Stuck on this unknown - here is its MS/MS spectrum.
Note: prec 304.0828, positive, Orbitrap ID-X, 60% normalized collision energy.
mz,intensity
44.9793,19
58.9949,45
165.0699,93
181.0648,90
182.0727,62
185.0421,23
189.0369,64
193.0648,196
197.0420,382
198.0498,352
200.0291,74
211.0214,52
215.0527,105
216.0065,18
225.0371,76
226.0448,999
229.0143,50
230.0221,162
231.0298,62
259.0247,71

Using [M+H]+, the arithmetic 304.0828 - 1.0073 gives 303.0755 Da for M.
The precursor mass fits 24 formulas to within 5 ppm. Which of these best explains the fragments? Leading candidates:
C8H19ClFN5S2 +0.3 ppm, 62%
C16H9N5O2 -0.3 ppm, 25%
C10H16F3NO4S +1.0 ppm, 85%
C16H17NOS2 +1.2 ppm, 100%
C11H12F3N5S -3.4 ppm, 31%
Top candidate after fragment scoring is C16H17NOS2 at +1.2 ppm with RDBE 9.
Fragment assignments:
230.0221 C13H10S2+, loss of C3H8NO
226.0448 C14H10OS+, loss of C2H8NS
215.0527 C13H11OS+, loss of C3H7NS
198.0498 C13H10S+, loss of C3H8NOS
197.0420 C13H9S+, loss of C3H9NOS
All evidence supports C16H17NOS2 with the connectivity Cc1sc(CN(C)C)c2c1C(=O)c1ccccc1CS2.
